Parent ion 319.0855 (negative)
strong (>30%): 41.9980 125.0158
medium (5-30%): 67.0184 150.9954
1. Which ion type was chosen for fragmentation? [M-H]-
2. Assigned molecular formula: C16H17ClN2O3
3. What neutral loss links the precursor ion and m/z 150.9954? C8H12N2O2
4. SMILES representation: c1(C(=O)NCCCNC(=O)Cc2ccc(Cl)cc2)ccco1
5. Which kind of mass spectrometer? Orbitrap ID-X
6. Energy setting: NCE 60
